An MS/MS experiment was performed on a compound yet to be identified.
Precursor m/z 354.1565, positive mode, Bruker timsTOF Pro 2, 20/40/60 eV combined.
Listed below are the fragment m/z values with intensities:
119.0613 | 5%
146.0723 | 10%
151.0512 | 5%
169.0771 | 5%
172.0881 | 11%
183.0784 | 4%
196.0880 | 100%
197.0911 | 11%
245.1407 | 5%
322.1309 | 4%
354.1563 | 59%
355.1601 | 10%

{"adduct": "[M+H]+", "neutral_losses": "CH4O (methanol) to 322.1309", "formula": "C18H19N5O3", "smiles": "C(=O)(Cc1ccon1)N1CC(OC)CC1c1nc(-c2cccnc2)c[nH]1", "name": "1-[(2S,4R)-4-methoxy-2-[4-(pyridin-3-yl)-1H-imidazol-2-yl]pyrrolidin-1-yl]-2-(1,2-oxazol-3-yl)ethan-1-one"}
